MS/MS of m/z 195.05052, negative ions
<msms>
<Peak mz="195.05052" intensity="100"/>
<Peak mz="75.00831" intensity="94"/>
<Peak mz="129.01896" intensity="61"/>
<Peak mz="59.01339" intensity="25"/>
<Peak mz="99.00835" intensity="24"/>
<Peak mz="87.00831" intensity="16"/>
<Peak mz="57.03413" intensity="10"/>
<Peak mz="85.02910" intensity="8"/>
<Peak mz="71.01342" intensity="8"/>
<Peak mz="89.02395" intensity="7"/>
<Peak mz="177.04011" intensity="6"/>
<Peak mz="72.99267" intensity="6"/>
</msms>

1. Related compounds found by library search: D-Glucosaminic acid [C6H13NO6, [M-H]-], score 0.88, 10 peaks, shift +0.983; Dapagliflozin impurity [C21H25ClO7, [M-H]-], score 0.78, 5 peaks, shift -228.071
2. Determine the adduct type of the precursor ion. [M-H]-
3. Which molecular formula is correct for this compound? C6H12O7
4. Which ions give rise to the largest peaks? 129.01896 C5H5O4-; 99.00835 C4H3O3-; 87.00831 C3H3O3-; 85.02910 C4H5O2-; 75.00831 C2H3O3-; 71.01342 C3H3O2-; 59.01339 C2H3O2-; 57.03413 C3H5O-
5. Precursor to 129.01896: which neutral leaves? CH6O3
6. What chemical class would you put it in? Organic oxygen compounds > Organooxygen compounds > Carbohydrates and carbohydrate conjugates
7. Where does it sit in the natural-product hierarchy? Carbohydrates / Saccharides / Monosaccharides
8. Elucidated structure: O=C(O)C(O)C(O)C(O)C(O)CO
9. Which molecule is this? gluconic acid
10. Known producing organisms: Escherichia coli, Arabidopsis thaliana, Vicia faba and 5 more
11. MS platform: Orbitrap ID-X
12. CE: NCE 20/30/60 merged
